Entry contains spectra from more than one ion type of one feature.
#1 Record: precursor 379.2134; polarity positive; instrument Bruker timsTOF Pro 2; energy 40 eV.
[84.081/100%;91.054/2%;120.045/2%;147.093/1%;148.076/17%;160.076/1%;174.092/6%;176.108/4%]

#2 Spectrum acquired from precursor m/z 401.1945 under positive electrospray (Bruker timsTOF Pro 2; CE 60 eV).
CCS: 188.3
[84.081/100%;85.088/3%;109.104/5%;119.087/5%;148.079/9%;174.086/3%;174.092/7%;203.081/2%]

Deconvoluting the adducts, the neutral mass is 378.2061 from 379.2134 as [M+H]+; 378.2053 from 401.1945 as [M+Na]+.
1. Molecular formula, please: C22H26N4O2
2. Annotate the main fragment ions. from the [M+H]+ precursor, 176.108 C11H14NO+; 174.092 C11H12NO+; 148.076 C9H10NO+; 84.081 C5H10N+
3. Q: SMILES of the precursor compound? CCN1CC(CN(C)Cc2nc(Cc3ccccc3)no2)Oc2ccccc21
